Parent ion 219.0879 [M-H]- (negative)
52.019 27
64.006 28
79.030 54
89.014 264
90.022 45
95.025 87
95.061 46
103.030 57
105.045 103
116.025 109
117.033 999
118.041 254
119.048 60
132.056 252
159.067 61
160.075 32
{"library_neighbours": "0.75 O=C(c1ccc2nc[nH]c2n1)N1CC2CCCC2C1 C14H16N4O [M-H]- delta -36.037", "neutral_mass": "220.0960", "formula": "C10H12N4O2", "smiles": "Cc1nn(C)cc1-c1ccn(CC(=O)O)n1", "instrument": "Orbitrap ID-X", "collision_energy": "NCE 60"}
